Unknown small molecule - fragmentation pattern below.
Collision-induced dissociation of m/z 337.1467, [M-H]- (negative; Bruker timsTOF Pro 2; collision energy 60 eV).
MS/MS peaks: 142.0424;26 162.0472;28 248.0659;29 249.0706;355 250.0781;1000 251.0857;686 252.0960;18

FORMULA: C19H19FN4O
SMILES: Fc1cccc2c(Nc3cccc(CN4CCOCC4)c3)ncnc12
